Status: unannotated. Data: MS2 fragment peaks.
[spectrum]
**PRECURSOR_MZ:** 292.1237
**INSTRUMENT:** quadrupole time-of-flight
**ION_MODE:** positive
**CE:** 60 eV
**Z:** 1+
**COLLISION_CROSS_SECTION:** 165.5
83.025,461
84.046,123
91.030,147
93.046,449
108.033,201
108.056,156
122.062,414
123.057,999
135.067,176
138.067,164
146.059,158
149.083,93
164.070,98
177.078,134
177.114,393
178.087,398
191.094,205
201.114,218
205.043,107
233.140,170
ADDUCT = [M+H]+
FORMULA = C13H17N5OS
SMILES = COc1cc(C)nc(Sc2nnc3n2CCCCC3)n1
NAME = 4-methoxy-6-methyl-2-{5H,6H,7H,8H,9H-[1,2,4]triazolo[4,3-a]azepin-3-ylsulfanyl}pyrimidine
